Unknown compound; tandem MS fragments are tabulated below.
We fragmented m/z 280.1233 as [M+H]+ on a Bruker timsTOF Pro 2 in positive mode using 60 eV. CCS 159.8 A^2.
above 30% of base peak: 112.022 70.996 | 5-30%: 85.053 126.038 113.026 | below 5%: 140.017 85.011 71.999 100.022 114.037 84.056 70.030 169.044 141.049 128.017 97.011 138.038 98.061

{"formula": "C12H17N5OS", "smiles": "Cc1nc(CN2CCOCC2c2ncnn2C)cs1"}
